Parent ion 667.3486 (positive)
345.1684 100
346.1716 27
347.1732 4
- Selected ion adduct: [2M+Na]+
- Deduce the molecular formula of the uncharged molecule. C19H22N4O
- Write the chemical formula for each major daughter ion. 345.1684 C19H22N4NaO+
- Instrument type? Bruker timsTOF Pro 2
- CE: 20/40/60 eV combined
- Collision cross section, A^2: 250.9
